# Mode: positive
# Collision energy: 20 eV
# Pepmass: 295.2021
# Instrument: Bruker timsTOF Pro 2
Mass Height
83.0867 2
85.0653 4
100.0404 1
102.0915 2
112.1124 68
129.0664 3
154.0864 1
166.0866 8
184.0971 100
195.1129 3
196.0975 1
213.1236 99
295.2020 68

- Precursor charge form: [M+H]+
- What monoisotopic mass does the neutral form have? 294.1943
- Elemental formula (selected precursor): C16H27N2O3+
- Formula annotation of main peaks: 213.1236 C10H17N2O3+; 184.0971 C9H14NO3+; 166.0866 C9H12NO2+; 129.0664 C5H9N2O2+; 112.1124 C7H14N+; 85.0653 C5H9O+
- Give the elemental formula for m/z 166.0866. C9H12NO2+
- Interpret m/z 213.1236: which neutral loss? C6H10
- So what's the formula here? C16H26N2O3
- Unsaturation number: 5
- Functional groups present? amide; lactam
- Structural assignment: O=C(NCC1CCCO1)C1CC(=O)N(C2CCCCC2)C1
